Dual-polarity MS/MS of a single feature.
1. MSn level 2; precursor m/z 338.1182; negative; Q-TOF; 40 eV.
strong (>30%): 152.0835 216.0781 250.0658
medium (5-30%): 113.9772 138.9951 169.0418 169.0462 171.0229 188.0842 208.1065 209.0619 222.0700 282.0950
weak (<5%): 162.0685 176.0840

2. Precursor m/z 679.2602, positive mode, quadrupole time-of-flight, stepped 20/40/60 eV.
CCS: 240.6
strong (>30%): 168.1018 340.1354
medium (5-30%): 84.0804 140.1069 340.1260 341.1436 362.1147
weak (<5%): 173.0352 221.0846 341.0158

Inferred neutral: 339.1255 from 338.1182 as [M-H]-, 339.1265 from 679.2602 as [2M+H]+
1. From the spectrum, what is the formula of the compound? C15H21N3O4S
2. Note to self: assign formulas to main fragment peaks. from the [2M+H]+ precursor, 168.1018 C9H14NO2+, 140.1069 C8H14NO+, 84.0804 C5H10N+
3. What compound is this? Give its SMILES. CCC(=O)N1CCCCC1C(=O)Nc1nc(CC(=O)OC)cs1
4. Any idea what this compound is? methyl 2-[2-(1-propanoylpiperidine-2-amido)-1,3-thiazol-4-yl]acetate
